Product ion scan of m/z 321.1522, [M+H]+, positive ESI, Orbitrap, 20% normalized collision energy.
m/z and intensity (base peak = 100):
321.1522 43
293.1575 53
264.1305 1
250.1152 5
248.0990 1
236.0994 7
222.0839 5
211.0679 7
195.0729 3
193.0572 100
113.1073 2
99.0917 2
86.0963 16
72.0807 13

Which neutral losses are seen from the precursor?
CO (carbon monoxide) to 293.1575
Molecular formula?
C16H18F2N4O
Which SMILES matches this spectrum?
CC1CN(Cc2ccn(-c3c(F)cccc3F)n2)CC(=O)N1C
